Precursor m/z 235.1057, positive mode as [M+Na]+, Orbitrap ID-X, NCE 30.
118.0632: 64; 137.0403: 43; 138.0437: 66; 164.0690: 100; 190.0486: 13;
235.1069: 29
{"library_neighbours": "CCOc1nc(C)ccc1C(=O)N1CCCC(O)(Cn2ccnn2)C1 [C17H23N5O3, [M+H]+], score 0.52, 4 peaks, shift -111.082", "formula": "C10H16N2O3", "smiles": "C1(C(=O)O)C2CCC(C2)N1C(=O)NCC"}
